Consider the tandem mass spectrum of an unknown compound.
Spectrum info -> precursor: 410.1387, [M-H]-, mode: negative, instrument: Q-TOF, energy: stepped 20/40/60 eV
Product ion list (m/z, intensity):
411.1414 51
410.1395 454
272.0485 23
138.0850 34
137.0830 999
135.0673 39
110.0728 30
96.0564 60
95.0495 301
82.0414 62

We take [M-H]-, so the intact neutral weighs 410.1387 + 1.0073 = 411.1460 Da.
Mass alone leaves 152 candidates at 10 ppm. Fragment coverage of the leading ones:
C21H22ClN5O2 -0.6 ppm, 95%
C18H25N3O6S -1.0 ppm, 97%
C19H18FN7O3 +1.1 ppm, 97%
C18H25N3O6S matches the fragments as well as C21H22ClN5O2; still, the formula is C21H22ClN5O2 (-0.6 ppm, RDBE 13).
Key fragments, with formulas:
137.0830 C6H9N4-, loss of C15H12ClNO2
135.0673 C6H7N4-, loss of C15H14ClNO2
110.0728 C5H8N3-, loss of C16H13ClN2O2
95.0495 C6H7O-, loss of C15H14ClN5O
82.0414 C3H4N3-, loss of C18H17ClN2O2
Q: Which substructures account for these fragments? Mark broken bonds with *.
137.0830 *N1CCn2nc(C)nc2C1
135.0673 *N1CCn2nc(C)nc2C1
95.0495 *Oc1ccccc1*
82.0414 *c1nc(C)nn1*
Compound: n1c(C)nn2c1CN(C(=O)NC(c1ccccc1Cl)c1ccccc1OC)CC2; Formula: C21H22ClN5O2
